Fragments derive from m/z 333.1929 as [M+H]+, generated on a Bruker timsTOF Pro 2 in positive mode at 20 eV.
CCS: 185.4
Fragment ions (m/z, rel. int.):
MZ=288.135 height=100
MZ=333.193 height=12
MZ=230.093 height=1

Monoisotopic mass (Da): 332.1848
Any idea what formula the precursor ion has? C17H25N4O3+
Fragment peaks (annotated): 288.135 C15H18N3O3+
Give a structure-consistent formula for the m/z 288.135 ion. C15H18N3O3+
Which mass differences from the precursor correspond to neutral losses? C2H7N (dimethylamine or ethylamine) to 288.135
What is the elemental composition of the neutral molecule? C17H24N4O3
Unsaturation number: 8
Groups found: amide; methoxy; tertiary amine; pyridine
Give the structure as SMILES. COCCN(CCN(C)C)C(=O)c1coc(-c2ccnc(C)c2)n1
